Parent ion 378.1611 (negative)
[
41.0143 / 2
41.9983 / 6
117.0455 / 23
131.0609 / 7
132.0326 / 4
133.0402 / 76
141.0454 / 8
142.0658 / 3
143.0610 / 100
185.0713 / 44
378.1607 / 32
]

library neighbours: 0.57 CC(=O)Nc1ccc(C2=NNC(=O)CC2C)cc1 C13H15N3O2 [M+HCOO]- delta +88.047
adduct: [M-H]-
formula: C22H22FN3O2
diagnostic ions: 41.9983 = cyanate
class: Carbonyl compounds
smiles: O=C(CCCN1CC=C(n2c(=O)[nH]c3ccccc32)CC1)c1ccc(F)cc1
name: droperidol
instrument: Orbitrap ID-X, MSn scans merged into one pseudo-MS2
collision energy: NCE 20/40/45/60 merged
